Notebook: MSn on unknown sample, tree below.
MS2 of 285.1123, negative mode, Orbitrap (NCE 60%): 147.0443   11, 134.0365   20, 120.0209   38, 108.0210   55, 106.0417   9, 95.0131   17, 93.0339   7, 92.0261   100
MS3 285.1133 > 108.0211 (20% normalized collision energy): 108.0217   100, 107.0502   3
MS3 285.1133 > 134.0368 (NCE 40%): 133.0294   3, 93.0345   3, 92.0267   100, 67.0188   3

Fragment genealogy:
C17H17O4- -(C9H11O2)-> C8H6O2-
1. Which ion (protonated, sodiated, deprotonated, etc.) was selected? [M-H]-
2. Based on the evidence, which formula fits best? C17H18O4
3. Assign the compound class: Phenylpropanoids and polyketides / Linear 1,3-diarylpropanoids
4. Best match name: Cochinchinenin A
5. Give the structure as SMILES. COc1cccc(OC)c1CCC(=O)c1ccc(O)cc1
